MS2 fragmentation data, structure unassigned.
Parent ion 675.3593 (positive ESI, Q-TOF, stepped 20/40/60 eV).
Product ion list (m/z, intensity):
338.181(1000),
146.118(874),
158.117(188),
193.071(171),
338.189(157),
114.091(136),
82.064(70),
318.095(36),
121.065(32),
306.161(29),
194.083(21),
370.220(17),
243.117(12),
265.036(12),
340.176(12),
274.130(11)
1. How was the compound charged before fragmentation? [2M+H]+
2. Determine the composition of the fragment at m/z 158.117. C8H16NO2+
3. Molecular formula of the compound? C15H23N5O4
4. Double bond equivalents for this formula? 7
5. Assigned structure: COCC1CC(OC)CN1Cc1nc2c(=O)n(C)c(=O)n(C)c2[nH]1
